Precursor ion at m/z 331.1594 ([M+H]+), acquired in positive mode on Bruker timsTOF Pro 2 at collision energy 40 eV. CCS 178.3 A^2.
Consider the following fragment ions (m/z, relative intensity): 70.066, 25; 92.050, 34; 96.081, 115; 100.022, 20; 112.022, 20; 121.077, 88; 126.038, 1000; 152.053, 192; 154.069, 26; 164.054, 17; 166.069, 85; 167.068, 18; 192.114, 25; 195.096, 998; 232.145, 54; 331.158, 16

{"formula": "C17H22N4OS", "smiles": "Cc1csc(C2CCCN(CC(=O)NCc3cccnc3)C2)n1"}
